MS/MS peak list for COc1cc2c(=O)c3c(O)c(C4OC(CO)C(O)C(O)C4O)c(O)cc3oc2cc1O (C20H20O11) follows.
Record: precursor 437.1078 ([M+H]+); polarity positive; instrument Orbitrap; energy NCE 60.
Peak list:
tall (30-100%):
271.060 [C15H11O5+] 287.055 [C15H11O6+]
medium (5-30%):
272.031 [C14H8O6+] 285.076 [C16H13O5+] 298.047 [C16H10O6+] 299.055 [C16H11O6+] 313.071 [C17H13O6+] 317.065 [C16H13O7+]
